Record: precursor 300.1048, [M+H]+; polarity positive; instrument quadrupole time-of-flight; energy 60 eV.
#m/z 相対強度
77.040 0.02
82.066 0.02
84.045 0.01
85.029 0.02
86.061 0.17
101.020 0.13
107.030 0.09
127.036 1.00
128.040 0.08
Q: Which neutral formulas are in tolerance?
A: C14H15F2NO4 (+2.0 ppm), C9H16ClF2N5O2 (+4.9 ppm), C14H16ClF2N3 (-8.6 ppm); 38 CHNOPSFCl formulas within 10 ppm
Q: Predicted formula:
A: C14H15F2NO4
Q: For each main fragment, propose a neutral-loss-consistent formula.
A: 127.036 C7H5F2+; 107.030 C7H4F+; 86.061 C4H8NO+
Q: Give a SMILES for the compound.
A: O=C(O)CC1CN(C(=O)Cc2cc(F)ccc2F)CCO1
